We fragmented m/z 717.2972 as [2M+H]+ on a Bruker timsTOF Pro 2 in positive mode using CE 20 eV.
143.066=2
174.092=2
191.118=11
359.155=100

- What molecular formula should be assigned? C18H22N4O2S
- Which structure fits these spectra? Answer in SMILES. CCCc1cnc(NC(=O)NC(CO)Cc2c[nH]c3ccccc23)s1
